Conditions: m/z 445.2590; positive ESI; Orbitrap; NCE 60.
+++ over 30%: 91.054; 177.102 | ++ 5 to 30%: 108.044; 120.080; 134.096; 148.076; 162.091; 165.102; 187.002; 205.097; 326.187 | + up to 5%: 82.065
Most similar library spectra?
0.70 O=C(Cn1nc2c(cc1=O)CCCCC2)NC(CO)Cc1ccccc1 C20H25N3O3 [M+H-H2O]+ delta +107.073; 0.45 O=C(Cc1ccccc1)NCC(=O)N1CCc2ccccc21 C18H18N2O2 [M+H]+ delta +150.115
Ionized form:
[M+H]+
Mass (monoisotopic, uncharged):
444.2525
Anyone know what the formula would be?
C27H32N4O2
Identify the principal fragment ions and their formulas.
205.097 C11H13N2O2+, 177.102 C10H13N2O+, 165.102 C9H13N2O+, 120.080 C8H10N+, 91.054 C7H7+
Identify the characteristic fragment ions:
91.054 = benzyl/tropylium
Identify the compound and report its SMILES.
Cc1ccc(NC(=O)Cn2c(C(C)C)nc3c(c2=O)CN(Cc2ccccc2)CC3)cc1C
